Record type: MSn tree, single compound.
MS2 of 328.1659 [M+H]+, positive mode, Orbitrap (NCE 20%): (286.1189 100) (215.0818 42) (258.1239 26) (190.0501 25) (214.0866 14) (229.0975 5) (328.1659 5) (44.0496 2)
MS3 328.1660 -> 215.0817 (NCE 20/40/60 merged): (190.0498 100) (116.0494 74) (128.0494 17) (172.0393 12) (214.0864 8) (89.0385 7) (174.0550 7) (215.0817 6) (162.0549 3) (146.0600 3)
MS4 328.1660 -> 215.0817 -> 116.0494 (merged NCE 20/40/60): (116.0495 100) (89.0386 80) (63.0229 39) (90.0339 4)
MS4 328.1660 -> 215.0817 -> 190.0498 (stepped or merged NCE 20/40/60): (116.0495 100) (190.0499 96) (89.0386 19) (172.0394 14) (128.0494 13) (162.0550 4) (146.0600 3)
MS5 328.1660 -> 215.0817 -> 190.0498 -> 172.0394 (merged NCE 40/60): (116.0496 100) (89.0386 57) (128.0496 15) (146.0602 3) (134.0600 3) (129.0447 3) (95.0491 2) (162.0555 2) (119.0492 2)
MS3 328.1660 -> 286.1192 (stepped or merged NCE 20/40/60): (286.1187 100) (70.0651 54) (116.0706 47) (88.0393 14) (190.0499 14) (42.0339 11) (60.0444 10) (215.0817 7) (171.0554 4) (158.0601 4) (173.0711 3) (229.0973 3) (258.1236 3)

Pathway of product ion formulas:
C18H22N3O3+ -(C6H11NO)-> C12H11N2O2+ -(C4H5NO2)-> C8H6N+
C18H22N3O3+ -(C3H6)-> C15H16N3O3+
FORMULA	C18H21N3O3
SMILES	CCCOc1nc2ccccc2cc1C(=O)N1CCCNC(=O)C1
